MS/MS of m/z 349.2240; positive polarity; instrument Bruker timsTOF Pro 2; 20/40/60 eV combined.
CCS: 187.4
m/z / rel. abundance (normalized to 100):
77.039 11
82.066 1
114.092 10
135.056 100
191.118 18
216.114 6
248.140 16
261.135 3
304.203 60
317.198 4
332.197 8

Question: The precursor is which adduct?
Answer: [M+H]+
Question: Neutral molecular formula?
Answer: C18H28N4O3
Question: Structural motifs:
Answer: amide; methoxy; pyrrolidine; pyrazole
Question: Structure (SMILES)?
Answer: COCC1(C(N)=O)CCCN1C(=O)c1cc(C2CC2)n(C(C)(C)C)n1
